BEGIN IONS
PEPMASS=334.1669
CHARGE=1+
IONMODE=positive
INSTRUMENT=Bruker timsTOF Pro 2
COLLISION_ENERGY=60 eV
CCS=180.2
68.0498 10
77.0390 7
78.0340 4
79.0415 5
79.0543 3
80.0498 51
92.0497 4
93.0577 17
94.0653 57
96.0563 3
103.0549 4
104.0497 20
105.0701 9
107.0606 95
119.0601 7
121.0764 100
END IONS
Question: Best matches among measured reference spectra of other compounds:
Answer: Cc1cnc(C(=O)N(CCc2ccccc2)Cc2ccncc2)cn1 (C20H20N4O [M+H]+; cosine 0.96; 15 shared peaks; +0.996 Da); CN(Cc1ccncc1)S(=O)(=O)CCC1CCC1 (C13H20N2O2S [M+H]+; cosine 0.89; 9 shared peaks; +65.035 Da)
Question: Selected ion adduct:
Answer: [M+H]+
Question: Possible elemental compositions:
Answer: C19H19N5O (+2.0 ppm), C11H23N7O3S (+3.9 ppm), C9H25FN5O5P (+5.7 ppm), C14H19F4N5 (+5.9 ppm), C13H24ClN5O3 (+8.6 ppm); 36 CHNOPSFCl formulas within 10 ppm
Question: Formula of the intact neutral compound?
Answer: C19H19N5O
Question: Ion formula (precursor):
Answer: C19H20N5O+
Question: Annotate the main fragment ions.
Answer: 121.0764 C7H9N2+; 107.0606 C6H7N2+; 94.0653 C6H8N+
Question: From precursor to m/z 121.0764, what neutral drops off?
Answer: C12H11N3O
Question: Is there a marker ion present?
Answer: 77.0390 = phenyl
Question: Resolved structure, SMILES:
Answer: Nc1nccnc1C(=O)N(CCc1ccccc1)Cc1ccncc1
Question: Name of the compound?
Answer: 3-amino-N-(2-phenylethyl)-N-[(pyridin-4-yl)methyl]pyrazine-2-carboxamide
